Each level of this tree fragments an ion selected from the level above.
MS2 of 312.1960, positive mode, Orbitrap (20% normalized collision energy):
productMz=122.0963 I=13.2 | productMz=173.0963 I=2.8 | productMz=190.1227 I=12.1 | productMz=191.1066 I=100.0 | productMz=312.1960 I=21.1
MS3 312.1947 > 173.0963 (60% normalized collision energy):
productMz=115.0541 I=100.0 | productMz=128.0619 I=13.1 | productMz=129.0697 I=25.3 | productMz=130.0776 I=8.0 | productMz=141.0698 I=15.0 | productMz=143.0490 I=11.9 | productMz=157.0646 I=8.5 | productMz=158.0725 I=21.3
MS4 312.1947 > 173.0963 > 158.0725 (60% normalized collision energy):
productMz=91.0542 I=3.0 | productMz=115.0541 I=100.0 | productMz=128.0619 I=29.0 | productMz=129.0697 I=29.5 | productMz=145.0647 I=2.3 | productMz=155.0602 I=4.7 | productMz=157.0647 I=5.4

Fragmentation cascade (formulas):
C20H26NO2+ -(C8H13NO)-> C12H13O+ -(CH3)-> C11H10O+
{"adduct": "[M+H]+", "formula": "C20H25NO2", "smiles": "COc1ccc(CCCC(=O)Nc2cc(C)ccc2C)cc1C"}
